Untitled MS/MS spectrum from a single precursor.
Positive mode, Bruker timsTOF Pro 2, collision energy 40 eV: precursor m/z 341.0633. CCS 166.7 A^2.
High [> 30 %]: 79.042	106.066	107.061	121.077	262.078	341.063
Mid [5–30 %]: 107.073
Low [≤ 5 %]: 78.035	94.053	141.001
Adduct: [M+H]+
What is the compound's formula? C14H16N2O4S2
What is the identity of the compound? 4-methanesulfonyl-N-[1-(pyridin-3-yl)ethyl]benzene-1-sulfonamide
Putative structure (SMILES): CC(NS(=O)(=O)c1ccc(S(C)(=O)=O)cc1)c1cccnc1
